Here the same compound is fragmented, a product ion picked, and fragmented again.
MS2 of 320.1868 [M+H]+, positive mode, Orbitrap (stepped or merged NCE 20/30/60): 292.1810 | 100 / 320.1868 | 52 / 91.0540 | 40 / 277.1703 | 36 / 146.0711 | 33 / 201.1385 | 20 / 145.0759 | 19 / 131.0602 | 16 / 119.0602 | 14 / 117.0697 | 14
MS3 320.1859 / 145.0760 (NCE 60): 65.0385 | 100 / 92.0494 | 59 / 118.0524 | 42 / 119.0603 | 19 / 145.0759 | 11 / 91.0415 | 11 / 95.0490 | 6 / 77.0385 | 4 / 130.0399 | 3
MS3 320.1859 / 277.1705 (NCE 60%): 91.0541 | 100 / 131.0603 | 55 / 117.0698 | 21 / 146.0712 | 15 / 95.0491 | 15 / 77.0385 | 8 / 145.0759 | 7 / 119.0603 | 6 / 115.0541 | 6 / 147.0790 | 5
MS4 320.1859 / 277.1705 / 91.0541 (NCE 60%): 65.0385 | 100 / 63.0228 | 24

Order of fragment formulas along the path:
C19H22N5+, minus HN3 gives C19H21N2+, minus C12H14N2 gives C7H7+
{"formula": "C19H21N5", "smiles": "c1ccccc1-n1nnnc1N1CCC(Cc2ccccc2)CC1"}
